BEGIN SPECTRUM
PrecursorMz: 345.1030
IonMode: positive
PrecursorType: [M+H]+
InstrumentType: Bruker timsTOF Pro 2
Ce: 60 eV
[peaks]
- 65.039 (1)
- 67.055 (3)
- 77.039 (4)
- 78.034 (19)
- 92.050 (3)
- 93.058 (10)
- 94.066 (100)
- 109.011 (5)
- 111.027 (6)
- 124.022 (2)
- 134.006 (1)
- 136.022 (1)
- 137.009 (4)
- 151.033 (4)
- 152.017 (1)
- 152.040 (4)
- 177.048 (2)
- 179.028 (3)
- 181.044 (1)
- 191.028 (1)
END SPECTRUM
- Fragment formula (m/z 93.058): C6H7N+
- Molecular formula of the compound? C16H16N4O3S
- What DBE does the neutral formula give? 11
- Structure, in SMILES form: Cc1oc(C(N)=O)cc1-c1csc(NC(=O)C(C)n2cccc2)n1
